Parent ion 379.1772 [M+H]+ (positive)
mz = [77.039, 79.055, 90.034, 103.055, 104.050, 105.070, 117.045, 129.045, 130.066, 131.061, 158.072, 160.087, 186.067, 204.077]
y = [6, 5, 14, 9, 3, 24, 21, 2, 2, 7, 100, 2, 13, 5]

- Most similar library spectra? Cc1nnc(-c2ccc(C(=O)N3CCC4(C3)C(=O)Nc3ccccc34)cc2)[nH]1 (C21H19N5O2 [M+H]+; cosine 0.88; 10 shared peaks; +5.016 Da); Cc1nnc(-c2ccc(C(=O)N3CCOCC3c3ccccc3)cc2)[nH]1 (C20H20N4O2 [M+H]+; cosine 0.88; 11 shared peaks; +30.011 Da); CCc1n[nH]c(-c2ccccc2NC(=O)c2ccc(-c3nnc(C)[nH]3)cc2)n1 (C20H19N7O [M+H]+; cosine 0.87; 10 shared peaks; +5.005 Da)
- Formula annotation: C21H22N4O3
- Annotated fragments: 186.067 C10H8N3O+; 158.072 C9H8N3+; 105.070 C8H9+; 103.055 C8H7+; 77.039 C6H5+
- What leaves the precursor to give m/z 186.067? C11H15NO2
- Motif-indicating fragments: 77.039 = phenyl
- Which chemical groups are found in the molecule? ester, amide, benzene ring
- Please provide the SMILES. Cc1nc(-c2cccc(C(=O)OC(C)C(=O)NC(C)c3ccccc3)c2)n[nH]1
- Instrument: Bruker timsTOF Pro 2
- Energy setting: 60 eV
- Collision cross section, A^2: 187.0
